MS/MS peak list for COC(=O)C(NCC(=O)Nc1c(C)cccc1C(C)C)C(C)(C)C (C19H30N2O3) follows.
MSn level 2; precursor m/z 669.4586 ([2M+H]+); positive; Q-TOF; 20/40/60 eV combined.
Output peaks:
98.0949 <6> 130.1213 <7> 158.1172 <4> 207.1521 <8> 275.2119 <69> 335.2327 <100>
